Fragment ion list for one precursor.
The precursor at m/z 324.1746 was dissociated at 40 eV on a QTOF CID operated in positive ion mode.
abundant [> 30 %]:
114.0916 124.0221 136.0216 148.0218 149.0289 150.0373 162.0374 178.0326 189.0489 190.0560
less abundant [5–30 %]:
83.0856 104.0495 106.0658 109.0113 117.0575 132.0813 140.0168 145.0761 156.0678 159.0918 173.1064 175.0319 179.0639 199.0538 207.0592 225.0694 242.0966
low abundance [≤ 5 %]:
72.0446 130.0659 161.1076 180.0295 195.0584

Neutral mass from [M+H]+: 324.1746 - 1.0073 = 323.1673 Da.
Neutral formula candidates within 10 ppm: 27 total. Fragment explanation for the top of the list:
C16H25N3O2S +1.8 ppm, 100%
C13H23F2N3O4 +5.1 ppm, 79%
C9H22FN9OS +6.6 ppm, 48%
C17H26NO3P +7.1 ppm, 39%
C18H23F2NO2 -7.3 ppm, 55%
Best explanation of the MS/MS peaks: C16H25N3O2S (+1.8 ppm, RDBE 6).
Interpreting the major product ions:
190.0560 C10H10N2S+, loss of C6H16NO2
178.0326 C9H8NOS+, loss of C7H18N2O
162.0374 C9H8NS+, loss of C7H18N2O2
150.0373 C8H8NS+, loss of C8H18N2O2
148.0218 C8H6NS+, loss of C8H20N2O2
136.0216 C7H6NS+, loss of C9H20N2O2
124.0221 C6H6NS+, loss of C10H20N2O2
Confirmed: CCC1CC1CN1CCN(c2ccccc2S(N)(=O)=O)CC1 (C16H25N3O2S).
